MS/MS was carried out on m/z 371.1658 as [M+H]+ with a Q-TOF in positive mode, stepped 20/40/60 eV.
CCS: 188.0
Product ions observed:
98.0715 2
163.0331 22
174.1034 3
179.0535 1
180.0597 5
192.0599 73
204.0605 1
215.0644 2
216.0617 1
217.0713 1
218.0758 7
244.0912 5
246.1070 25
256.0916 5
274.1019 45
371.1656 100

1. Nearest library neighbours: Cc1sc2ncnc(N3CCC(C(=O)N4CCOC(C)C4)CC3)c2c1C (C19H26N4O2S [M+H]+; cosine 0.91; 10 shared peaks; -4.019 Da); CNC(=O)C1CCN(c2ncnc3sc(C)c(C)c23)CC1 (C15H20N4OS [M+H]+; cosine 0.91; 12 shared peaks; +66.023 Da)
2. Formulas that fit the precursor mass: C13H17F3N10 (-1.2 ppm), C18H22N6OS (+2.5 ppm), C12H24F2N6O3S (-3.6 ppm), C12H27FN6O2S2 (-9.6 ppm), C18H27FN2OS2 (+9.8 ppm); 82 CHNOPSFCl formulas within 10 ppm
3. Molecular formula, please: C18H22N6OS
4. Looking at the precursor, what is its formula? C18H23N6OS+
5. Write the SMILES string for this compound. Cc1sc2ncnc(N3CCC(C(=O)Nc4ccn(C)n4)CC3)c2c1C
